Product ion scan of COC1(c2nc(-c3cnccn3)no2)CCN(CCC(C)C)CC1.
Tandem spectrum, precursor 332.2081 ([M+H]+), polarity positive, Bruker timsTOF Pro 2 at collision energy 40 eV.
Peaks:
# large [above 30% of base peak]
173.083 [C9H9N4+], 184.171 [C11H22NO+], 201.078 [C10H9N4O+]
# medium [5-30%]
79.029 [C4H3N2+], 85.065 [C5H9O+], 96.081 [C6H10N+], 122.060, 128.107 [C7H14NO+], 133.051 [C6H5N4+], 142.123 [C8H16NO+], 146.072 [C8H8N3+], 152.144 [C10H18N+], 174.067 [C9H8N3O+], 244.120 [C12H14N5O+]
# small [below 5%]
81.034, 94.065 [C6H8N+], 109.102 [C8H13+]
CCS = 180.6
